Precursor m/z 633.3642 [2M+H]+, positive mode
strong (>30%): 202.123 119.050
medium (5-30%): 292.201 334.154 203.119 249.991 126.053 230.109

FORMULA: C18H24N2O3
FRAGMENTS: 203.119 C12H15N2O+; 202.123 C13H16NO+; 119.050 C8H7O+
SMILES: Cc1cccc(C(=O)N2CCCCC2C(=O)N2CCOCC2)c1
INSTRUMENT: Bruker timsTOF Pro 2
COLLISION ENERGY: 60 eV
CCS: 249.5
